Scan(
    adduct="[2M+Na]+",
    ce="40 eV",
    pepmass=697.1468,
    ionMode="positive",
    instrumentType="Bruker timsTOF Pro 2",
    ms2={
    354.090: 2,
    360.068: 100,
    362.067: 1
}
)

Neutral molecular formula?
C16H16FNO4S
